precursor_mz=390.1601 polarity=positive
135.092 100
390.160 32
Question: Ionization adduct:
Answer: [M+H]+
Question: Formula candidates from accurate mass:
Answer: C18H23N5O3S (+1.7 ppm), C15H27ClF3N3OS (+3.3 ppm), C21H19F4N3 (+3.4 ppm), C18H28FNO3S2 (+8.6 ppm); 103 CHNOPSFCl formulas within 10 ppm
Question: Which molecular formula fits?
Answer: C18H23N5O3S
Question: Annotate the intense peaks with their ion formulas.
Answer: 135.092 C8H11N2+
Question: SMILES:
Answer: n1c(CN(C)S(=O)(=O)c2ccc3c(c2)n(C)c(=O)n3C)cn2c1CCCC2
Question: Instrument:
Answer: Bruker timsTOF Pro 2
Question: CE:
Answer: 20 eV
Question: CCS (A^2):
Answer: 199.5
